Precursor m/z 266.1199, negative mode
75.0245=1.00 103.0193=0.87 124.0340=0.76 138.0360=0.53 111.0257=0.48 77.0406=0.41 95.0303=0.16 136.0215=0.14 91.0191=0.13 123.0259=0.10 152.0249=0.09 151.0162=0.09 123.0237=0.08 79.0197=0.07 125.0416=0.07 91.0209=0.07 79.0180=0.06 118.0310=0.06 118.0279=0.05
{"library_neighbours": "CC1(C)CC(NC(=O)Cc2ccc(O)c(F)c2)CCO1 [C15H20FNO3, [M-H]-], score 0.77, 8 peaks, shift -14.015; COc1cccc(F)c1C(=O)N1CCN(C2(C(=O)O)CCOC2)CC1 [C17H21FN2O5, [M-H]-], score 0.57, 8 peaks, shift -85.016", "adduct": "[M-H]-", "neutral_mass": "267.1271", "candidate_formulas": "C14H18FNO3 (+0.4 ppm), C7H18FN7OS (-2.2 ppm), C9H19ClFN5O (+3.6 ppm), C17H17NO2 (+4.7 ppm), C12H17F4NO (+9.5 ppm); 16 CHNOPSFCl formulas within 10 ppm", "formula": "C14H18FNO3", "groups": "amide; phenol; benzene ring; aryl fluoride", "smiles": "O=C(Cc1ccc(O)c(F)c1)NCC1CCCOC1", "instrument": "Bruker timsTOF Pro 2", "collision_energy": "60 eV", "ccs": "165.2"}
